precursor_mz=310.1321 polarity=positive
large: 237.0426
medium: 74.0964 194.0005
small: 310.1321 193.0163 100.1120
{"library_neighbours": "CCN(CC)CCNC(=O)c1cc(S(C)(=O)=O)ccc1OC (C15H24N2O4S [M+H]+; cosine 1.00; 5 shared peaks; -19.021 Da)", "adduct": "[M+H]+", "neutral_mass": "309.1244", "formula": "C15H20ClN3O2", "neutral_losses": "C4H11N (diethylamine) to 237.0426", "smiles": "CCN(CC)CCNC(=O)c1cc(C#N)c(Cl)cc1OC", "instrument": "Orbitrap ID-X", "collision_energy": "30% (normalized)"}
